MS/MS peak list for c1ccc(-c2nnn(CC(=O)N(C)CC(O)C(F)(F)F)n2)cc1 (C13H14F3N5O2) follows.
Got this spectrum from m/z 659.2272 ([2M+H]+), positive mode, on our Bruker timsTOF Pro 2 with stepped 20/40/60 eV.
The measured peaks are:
142.0538 8
147.0683 9
154.0478 6 C5H7F3NO+
330.1177 100 C13H15F3N5O2+
CCS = 235.1
